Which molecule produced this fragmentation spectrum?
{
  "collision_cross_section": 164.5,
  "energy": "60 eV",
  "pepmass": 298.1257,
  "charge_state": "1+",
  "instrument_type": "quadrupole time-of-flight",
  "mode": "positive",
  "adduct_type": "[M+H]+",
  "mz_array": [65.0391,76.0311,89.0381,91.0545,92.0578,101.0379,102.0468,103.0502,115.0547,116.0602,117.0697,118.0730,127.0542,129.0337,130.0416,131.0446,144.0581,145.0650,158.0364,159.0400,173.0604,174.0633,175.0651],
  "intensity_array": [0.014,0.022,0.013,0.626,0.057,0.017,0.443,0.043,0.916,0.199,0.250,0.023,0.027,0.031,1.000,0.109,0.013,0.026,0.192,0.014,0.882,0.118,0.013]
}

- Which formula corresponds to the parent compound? C15H17F2NO3
- Identify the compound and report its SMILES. CCc1ccc2occ(C(=O)NC(CCO)C(F)F)c2c1
- Compound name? N-(1,1-difluoro-4-hydroxybutan-2-yl)-5-ethyl-1-benzofuran-3-carboxamide
